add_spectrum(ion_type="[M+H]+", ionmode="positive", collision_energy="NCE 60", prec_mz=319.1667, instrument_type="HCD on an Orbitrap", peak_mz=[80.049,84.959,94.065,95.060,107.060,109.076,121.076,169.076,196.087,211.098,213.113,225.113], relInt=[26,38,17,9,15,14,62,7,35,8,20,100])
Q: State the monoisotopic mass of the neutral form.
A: 318.1593
Q: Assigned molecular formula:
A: C18H18N6
Q: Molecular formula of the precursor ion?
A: C18H19N6+
Q: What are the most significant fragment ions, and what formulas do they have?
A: 225.113 C13H13N4+; 213.113 C12H13N4+; 196.087 C12H10N3+; 121.076 C7H9N2+; 109.076 C6H9N2+; 107.060 C6H7N2+; 94.065 C6H8N+; 80.049 C5H6N+
Q: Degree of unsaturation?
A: 13
Q: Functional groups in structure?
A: pyridine, pyrazole, pyrimidine
Q: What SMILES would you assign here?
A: c1cncc(-c2nc3c(c(N4CCc5cn[nH]c5C4)n2)CCC3)c1
